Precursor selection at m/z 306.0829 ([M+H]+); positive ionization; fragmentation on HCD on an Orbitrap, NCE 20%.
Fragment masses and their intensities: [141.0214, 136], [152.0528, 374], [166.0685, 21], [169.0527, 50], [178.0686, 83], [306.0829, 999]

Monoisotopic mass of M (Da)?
305.0753
Chemical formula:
C15H16ClN3S
Which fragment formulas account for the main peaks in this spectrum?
178.0686 C10H12NS+, 152.0528 C8H10NS+, 141.0214 C6H6ClN2+
Detected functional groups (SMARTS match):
tertiary amine; pyridine; thiophene; aryl chloride
Q: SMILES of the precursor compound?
Clc1cnccc1N1CC(N2CCc3sccc3C2)C1
